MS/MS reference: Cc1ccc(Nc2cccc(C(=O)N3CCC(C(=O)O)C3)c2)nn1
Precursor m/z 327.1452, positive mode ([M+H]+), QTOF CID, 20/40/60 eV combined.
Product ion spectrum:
strong (>30%): 184.087 [C11H10N3+] 212.083 [C12H10N3O+] 327.146 [C17H19N4O3+]
medium (5-30%): 116.050 [C8H6N+] 143.061 [C9H7N2+] 156.069 [C10H8N2+] 183.080
weak (<5%): 92.050 [C6H6N+] 142.053 [C9H6N2+] 155.061 [C10H7N2+] 169.064
